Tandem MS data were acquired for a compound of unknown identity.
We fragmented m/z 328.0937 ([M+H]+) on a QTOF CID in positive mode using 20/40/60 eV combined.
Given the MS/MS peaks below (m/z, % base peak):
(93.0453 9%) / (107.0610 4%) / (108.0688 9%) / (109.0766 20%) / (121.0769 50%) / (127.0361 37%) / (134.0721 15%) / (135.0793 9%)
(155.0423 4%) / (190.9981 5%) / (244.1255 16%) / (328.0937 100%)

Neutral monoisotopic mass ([M+H]+): 328.0937 - 1.0073 = 327.0864 Da
formula_candidates=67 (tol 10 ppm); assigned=C14H15F2N3O2S; error=+3.4 ppm; rdbe=8
Explained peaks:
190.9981 C7H5F2O2S+, loss of C7H11N3
127.0361 C7H5F2+, loss of C7H11N3O2S
93.0453 C5H5N2+, loss of C9H11F2NO2S
Match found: C14H15F2N3O2S / Cc1nccnc1CCNS(=O)(=O)c1ccc(C(F)F)cc1
Be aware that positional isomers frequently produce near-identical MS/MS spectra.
